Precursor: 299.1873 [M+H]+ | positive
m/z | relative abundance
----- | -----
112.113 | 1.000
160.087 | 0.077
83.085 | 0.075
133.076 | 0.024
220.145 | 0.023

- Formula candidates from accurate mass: C17H22N4O (+2.2 ppm), C16H27ClN2O (-3.9 ppm), C9H26N6O3S (+4.4 ppm), C10H19FN10 (+7.4 ppm); 17 CHNOPSFCl formulas within 10 ppm
- Best-fit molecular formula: C17H22N4O
- If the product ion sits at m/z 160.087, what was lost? C8H13NO
- Structure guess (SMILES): CC1CCC(C)N1CC(=O)Nc1c[nH]nc1-c1ccccc1
- Instrument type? Bruker timsTOF Pro 2
- Which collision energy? 40 eV
- CCS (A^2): 168.9
